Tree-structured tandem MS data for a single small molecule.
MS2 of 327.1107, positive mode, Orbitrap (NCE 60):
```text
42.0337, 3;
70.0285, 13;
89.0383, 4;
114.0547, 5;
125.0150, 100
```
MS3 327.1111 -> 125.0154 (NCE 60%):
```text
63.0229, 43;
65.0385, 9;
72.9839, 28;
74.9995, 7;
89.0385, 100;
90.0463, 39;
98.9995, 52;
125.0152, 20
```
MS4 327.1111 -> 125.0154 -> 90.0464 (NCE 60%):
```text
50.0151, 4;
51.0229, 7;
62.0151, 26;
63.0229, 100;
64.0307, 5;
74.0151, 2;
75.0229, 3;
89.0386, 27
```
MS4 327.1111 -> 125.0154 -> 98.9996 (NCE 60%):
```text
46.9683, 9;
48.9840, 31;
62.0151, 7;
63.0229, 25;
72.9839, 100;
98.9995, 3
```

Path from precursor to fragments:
C15H20ClN2O4+ -(C8H14N2O4)-> C7H6Cl+ -(Cl)-> C7H6+
C15H20ClN2O4+ -(C8H14N2O4)-> C7H6Cl+ -(C2H2)-> C5H4Cl+
ADDUCT	[M+H]+
FORMULA	C15H19ClN2O4
SMILES	O=C(O)CCN(Cc1ccc(Cl)cc1)C(=O)N1CCOCC1
